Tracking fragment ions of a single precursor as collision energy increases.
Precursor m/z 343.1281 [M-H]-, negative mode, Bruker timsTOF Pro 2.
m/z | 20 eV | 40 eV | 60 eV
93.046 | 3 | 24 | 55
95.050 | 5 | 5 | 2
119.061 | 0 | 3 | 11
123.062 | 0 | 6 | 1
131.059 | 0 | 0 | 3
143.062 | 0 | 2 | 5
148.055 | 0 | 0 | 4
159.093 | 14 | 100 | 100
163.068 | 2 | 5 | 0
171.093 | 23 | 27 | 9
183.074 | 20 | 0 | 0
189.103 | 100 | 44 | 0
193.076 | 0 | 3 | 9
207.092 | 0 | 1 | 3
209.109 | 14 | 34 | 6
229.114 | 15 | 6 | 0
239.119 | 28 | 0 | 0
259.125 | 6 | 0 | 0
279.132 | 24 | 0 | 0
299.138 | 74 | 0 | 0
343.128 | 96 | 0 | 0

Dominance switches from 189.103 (C11H13N2O-) to 159.093 (C10H11N2-) across the collision energy range.
{"fragments": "299.138 C15H18F3N2O-; 279.132 C15H17F2N2O-; 239.119 C15H15N2O-; 209.109 C14H13N2-; 189.103 C11H13N2O-; 183.074 C9H9F2N2-; 171.093 C11H11N2-; 159.093 C10H11N2-", "formula": "C16H19F3N2O3", "smiles": "O=C(O)c1cccnc1N1CCC(C(F)(F)F)C2(CCOCC2)C1", "name": "2-[5-(trifluoromethyl)-9-oxa-2-azaspiro[5.5]undecan-2-yl]pyridine-3-carboxylic acid"}
